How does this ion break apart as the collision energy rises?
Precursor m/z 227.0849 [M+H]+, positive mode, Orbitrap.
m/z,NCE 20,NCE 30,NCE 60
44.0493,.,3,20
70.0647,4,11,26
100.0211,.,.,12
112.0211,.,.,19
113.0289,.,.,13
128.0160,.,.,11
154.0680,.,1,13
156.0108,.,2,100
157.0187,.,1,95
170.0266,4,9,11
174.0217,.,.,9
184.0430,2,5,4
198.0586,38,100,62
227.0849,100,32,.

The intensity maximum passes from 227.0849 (C10H15N2O2S+) at low energy to 156.0108 (C6H6NO2S+) at high energy.
FRAGMENTS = 198.0586 C9H12NO2S+; 170.0266 C7H8NO2S+; 157.0187 C6H7NO2S+; 156.0108 C6H6NO2S+; 154.0680 C8H12NS+; 128.0160 C5H6NOS+; 113.0289 C5H7NS+; 112.0211 C5H6NS+
FORMULA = C10H14N2O2S
SMILES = Cc1nc(C2CCCNC2)sc1C(=O)O
